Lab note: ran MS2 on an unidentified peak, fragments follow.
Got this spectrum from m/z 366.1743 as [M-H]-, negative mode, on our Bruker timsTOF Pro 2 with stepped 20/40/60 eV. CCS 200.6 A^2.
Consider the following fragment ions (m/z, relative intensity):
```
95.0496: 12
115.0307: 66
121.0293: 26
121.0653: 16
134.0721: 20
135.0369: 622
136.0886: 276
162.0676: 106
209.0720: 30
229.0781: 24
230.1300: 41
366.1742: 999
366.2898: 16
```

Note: [M-H]- assumed; M = 366.1743 + 1.0073 = 367.1816 Da.
formula_candidates=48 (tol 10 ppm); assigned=C20H22FN5O; error=+2.0 ppm; rdbe=12
How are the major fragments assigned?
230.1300 C13H16N3O-, loss of C7H5FN2
162.0676 C8H8N3O-, loss of C12H13FN2
136.0886 C7H10N3-, loss of C13H11FN2O
135.0369 C7H4FN2-, loss of C13H17N3O
115.0307 C7H3N2-, loss of C13H18FN3O
The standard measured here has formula C20H22FN5O and structure CC1CC1c1cc(NC(=O)C2CCN(c3ccc(C#N)cc3F)CC2)[nH]n1.
